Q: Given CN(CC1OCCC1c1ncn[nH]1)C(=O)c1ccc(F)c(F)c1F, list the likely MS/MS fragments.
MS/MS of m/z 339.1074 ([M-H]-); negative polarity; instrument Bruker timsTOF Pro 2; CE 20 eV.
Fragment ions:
**short [<5%]** 120.058	242.086	254.063
**medium [5-30%]** 131.011	269.084	299.094
**tall [>30%]** 319.102	339.108
Collision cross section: 177.6
